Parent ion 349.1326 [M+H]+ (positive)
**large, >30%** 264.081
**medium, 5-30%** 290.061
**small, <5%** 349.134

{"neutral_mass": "348.1256", "formula": "C16H20N4O3S", "class": "Pyridines and derivatives / Pyridinesulfonamides", "smiles": "Cc1cccc(Nc2ccncc2S(=O)(=O)NC(=O)NC(C)C)c1", "name": "Torasemide", "instrument": "Orbitrap ID-X", "collision_energy": "NCE 20%"}
